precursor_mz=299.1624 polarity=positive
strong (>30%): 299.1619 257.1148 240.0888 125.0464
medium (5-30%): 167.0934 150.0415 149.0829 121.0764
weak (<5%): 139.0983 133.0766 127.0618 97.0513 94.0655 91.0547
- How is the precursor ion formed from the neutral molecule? [M+H]+
- Possible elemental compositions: C17H21F3O (+2.3 ppm), C15H18N6O (+3.1 ppm), C17H24F2S (-5.2 ppm), C12H24F2N2O2S (+8.3 ppm); 30 CHNOPSFCl formulas within 10 ppm
- Which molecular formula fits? C15H18N6O
- Interpreted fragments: 257.1148 C12H13N6O+; 240.0888 C12H10N5O+; 150.0415 C5H4N5O+; 139.0983 C6H11N4+
- What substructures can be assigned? benzene ring, pyrazole
- SMILES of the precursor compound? Cc1ccc(-c2noc(-c3c(NC(C)C)n[nH]c3N)n2)cc1
- MS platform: Bruker timsTOF Pro 2
- Which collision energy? stepped 20/40/60 eV
- Collision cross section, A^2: 177.6
